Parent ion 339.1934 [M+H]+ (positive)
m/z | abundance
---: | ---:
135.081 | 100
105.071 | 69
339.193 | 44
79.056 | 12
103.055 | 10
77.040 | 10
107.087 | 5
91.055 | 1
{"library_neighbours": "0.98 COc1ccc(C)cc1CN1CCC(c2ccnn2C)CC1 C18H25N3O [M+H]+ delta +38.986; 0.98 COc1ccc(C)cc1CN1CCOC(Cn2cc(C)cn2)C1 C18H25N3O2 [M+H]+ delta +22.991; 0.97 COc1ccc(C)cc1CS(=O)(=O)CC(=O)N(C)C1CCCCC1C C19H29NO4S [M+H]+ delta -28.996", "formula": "C18H22N6O", "smiles": "COc1ccc(C)cc1CN1CCN(c2ccc3nncn3n2)CC1", "instrument": "Bruker timsTOF Pro 2", "collision_energy": "20/40/60 eV combined", "ccs": "189.4"}
